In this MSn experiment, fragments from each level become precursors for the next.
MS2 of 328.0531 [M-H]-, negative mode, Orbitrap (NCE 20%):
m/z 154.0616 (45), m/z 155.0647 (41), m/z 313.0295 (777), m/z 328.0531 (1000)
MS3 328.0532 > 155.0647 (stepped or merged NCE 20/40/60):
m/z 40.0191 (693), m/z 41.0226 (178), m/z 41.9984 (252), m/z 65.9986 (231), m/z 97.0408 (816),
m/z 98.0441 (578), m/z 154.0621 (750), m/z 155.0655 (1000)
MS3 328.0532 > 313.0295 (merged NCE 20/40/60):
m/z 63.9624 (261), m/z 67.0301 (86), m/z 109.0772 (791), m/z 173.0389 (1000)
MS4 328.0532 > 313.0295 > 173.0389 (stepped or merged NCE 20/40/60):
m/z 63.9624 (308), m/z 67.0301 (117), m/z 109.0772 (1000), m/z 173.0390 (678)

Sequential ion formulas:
C13H15ClN3O3S- -(CH3)-> C12H12ClN3O3S- -(C6H3ClNO)-> C6H9N2O2S-
1. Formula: C13H16ClN3O3S
2. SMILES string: COc1ccc(NS(=O)(=O)c2cn(C(C)C)cn2)cc1Cl
